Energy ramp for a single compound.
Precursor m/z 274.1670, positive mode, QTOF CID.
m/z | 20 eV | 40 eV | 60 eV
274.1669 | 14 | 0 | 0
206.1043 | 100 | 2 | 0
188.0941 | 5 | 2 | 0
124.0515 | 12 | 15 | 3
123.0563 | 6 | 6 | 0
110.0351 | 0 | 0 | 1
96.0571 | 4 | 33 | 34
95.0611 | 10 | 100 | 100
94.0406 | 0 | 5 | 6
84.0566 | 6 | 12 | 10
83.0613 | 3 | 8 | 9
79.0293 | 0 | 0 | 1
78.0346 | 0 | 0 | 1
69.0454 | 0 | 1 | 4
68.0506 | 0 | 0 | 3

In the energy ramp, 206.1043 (C9H12N5O+) starts as the base peak and 95.0611 (C5H7N2+) ends as it.
ADDUCT: [M+H]+
FRAGMENTS: 206.1043 C9H12N5O+; 124.0515 C5H6N3O+; 96.0571 C4H6N3+; 95.0611 C5H7N2+; 84.0566 C3H6N3+
FORMULA: C14H19N5O
SMILES: Cc1cnn(CC(=O)Nc2ccnn2C2CCCC2)c1
NAME: N-(1-cyclopentyl-1H-pyrazol-5-yl)-2-(4-methyl-1H-pyrazol-1-yl)acetamide
